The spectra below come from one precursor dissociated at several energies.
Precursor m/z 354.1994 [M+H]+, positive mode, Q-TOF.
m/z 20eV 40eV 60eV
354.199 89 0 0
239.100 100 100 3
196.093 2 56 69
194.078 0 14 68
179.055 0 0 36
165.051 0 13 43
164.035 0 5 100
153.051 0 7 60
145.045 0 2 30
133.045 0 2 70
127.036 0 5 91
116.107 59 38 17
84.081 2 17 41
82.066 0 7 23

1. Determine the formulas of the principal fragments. 239.100 C12H13F2N2O+, 196.093 C11H12F2N+, 194.078 C11H10F2N+, 179.055 C10H7F2N+, 165.051 C10H7F2+, 153.051 C9H7F2+, 145.045 C10H6F+, 133.045 C9H6F+
2. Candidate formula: C18H25F2N3O2
3. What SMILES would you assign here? COCC1CCN(C(=O)NC2CCN(C)C2c2ccc(F)c(F)c2)C1
4. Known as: N-[2-(3,4-difluorophenyl)-1-methylpyrrolidin-3-yl]-3-(methoxymethyl)pyrrolidine-1-carboxamide
